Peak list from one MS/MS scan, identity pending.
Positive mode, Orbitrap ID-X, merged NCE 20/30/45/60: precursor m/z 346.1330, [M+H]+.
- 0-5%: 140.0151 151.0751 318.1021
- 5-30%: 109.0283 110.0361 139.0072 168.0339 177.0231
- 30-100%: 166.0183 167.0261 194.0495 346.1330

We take [M+H]+, so the intact neutral weighs 346.1330 - 1.0073 = 345.1257 Da.
Of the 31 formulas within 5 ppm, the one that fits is C16H19N5O2S (-0.6 ppm, RDBE 10).
Sub-formulas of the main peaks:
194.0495 C7H8N5S+, loss of C9H12O2
177.0231 C7H5N4S+, loss of C9H15NO2
168.0339 C5H6N5S+, loss of C11H14O2
167.0261 C5H5N5S+, loss of C11H15O2
166.0183 C5H4N5S+, loss of C11H16O2
151.0751 C9H11O2+, loss of C7H9N5S
110.0361 C6H6O2+, loss of C10H14N5S
109.0283 C6H5O2+, loss of C10H15N5S
Pieces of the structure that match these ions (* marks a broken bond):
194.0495 *CCSc1nc2ncnc(N)c2[nH]1
177.0231 *CCSc1nc2ncnc(*)c2[nH]1
168.0339 *Sc1nc2ncnc(N)c2[nH]1
167.0261 *Sc1nc2ncnc(N)c2[nH]1
The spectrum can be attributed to 8-{[2-(4-propoxyphenoxy)ethyl]sulfanyl}-9H-purin-6-amine, C16H19N5O2S, CCCOc1ccc(OCCSc2nc3ncnc(N)c3[nH]2)cc1.
Is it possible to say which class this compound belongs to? Organoheterocyclic compounds > Imidazopyrimidines > Purines and purine derivatives
